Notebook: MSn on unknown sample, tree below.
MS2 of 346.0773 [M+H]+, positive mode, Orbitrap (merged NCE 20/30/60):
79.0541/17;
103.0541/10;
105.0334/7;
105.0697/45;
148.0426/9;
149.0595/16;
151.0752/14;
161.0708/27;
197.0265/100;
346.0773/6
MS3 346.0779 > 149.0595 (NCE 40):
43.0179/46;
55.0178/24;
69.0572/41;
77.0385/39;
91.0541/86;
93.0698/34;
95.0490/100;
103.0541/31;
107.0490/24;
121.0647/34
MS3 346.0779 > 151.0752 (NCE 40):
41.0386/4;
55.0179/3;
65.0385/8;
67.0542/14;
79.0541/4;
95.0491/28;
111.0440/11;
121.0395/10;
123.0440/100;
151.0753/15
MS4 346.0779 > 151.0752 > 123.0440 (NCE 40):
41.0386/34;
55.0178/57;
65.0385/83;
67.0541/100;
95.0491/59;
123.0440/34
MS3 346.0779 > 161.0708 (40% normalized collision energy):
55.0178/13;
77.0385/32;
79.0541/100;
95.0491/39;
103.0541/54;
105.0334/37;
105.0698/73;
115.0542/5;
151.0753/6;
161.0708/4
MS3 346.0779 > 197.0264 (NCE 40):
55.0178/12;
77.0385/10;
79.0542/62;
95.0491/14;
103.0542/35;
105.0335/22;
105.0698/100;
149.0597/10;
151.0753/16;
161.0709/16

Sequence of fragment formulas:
C14H20NO5S2+ -(C5H11NO2S)-> C9H9O3S+
formula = C14H19NO5S2
smiles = CS(=O)(=O)C1CCN(S(=O)(=O)c2ccc3c(c2)CCCO3)C1
